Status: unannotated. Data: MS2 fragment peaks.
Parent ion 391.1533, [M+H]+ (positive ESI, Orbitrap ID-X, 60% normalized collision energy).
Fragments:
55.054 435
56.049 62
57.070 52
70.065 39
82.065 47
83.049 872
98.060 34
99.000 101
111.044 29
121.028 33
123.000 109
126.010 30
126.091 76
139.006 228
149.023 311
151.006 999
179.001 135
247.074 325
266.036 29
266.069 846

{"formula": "C19H23ClN4O3", "smiles": "CCCc1nc(C(=O)N2CCOCC23CCOC3)nn1-c1ccccc1Cl"}
